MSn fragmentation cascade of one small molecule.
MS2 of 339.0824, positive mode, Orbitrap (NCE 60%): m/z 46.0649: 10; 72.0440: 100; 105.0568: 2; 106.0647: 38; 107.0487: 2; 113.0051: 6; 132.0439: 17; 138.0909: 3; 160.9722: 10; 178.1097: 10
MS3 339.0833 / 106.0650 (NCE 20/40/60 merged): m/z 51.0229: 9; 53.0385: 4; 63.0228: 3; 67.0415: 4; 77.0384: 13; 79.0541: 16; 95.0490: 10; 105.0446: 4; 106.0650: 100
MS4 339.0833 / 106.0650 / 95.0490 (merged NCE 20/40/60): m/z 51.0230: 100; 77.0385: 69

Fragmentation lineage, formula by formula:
C15H19N2O3S2+, minus C8H11NO3S2 gives C7H8N+
What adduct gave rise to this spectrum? [M+H]+. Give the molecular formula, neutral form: C15H18N2O3S2. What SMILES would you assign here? Cc1ccc(S(=O)(=O)Nc2ccc(CC(=O)N(C)C)cc2)s1.
